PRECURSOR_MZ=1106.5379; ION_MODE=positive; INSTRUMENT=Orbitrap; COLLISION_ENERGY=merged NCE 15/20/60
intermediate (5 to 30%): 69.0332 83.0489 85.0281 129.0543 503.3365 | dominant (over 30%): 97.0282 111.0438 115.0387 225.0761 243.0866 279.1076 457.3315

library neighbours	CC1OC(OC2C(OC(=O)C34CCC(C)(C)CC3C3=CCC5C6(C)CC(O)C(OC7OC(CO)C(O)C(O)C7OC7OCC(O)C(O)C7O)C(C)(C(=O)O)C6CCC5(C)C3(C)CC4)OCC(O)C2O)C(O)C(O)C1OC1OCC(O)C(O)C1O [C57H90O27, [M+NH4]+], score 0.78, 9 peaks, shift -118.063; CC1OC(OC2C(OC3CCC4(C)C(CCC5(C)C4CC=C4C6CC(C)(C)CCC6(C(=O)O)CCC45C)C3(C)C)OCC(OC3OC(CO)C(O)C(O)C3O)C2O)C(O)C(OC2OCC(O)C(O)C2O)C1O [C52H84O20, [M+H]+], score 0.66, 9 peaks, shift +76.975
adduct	[M+NH4]+
formula	C52H80O24
fragments	279.1076 C11H19O8+; 243.0866 C11H15O6+; 129.0543 C6H9O3+; 115.0387 C5H7O3+; 97.0282 C5H5O2+; 85.0281 C4H5O2+; 69.0332 C4H5O+
class	Lipids and lipid-like molecules > Prenol lipids > Terpene glycosides
np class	Terpenoids; Triterpenoids; Oleanane triterpenoids
groups	carboxylic acid, ester, alcohol, glycoside
name	3-GluA-28-Xyl(1-4)Rha(1-2)Ara Medicagenic acid (NMR)
smiles	CC1OC(OC2C(OC(=O)C34CCC(C)(C)CC3C3=CCC5C6(C)CC(O)C(OC7OC(C(=O)O)C(O)C(O)C7O)C(C)(C(=O)O)C6CCC5(C)C3(C)CC4)OCC(O)C2O)C(O)C(O)C1OC1OCC(O)C(O)C1O
reported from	Medicago truncatula, Medicago sativa, Medicago citrina
